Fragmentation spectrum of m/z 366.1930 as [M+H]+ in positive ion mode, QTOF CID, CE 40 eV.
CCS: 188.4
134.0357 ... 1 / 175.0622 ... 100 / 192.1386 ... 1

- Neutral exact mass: 365.1852
- Write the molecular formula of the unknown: C20H23N5O2
- MS2 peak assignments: 175.0622 C8H7N4O+
- Resolved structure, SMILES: c1cc2nc(C)nn2cc1NC(=O)N1CCCC1Cc1cccc(OC)c1
